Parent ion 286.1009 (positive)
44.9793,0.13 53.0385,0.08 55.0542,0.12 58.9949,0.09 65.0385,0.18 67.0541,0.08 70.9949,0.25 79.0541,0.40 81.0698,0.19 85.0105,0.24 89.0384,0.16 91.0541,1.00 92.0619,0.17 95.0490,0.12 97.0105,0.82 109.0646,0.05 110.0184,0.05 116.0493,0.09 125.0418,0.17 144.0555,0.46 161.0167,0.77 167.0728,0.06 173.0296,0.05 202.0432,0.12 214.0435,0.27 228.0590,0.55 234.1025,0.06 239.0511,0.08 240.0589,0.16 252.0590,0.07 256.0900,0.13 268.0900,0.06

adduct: [M+H]+
neutral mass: 285.0936
candidate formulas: C15H15N3OS (+0.1 ppm), C10H18F2NO4P (-1.9 ppm), C9H18Cl2FN5 (+4.5 ppm); 13 CHNOPSFCl formulas within 5 ppm
formula: C15H15N3OS
rdbe: 10
groups: benzene ring, pyrazole, thiazole
smiles: c1ccc2c(-c3nc(C4CCOCC4)cs3)n[nH]c2c1
instrument: Orbitrap ID-X
collision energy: NCE 60
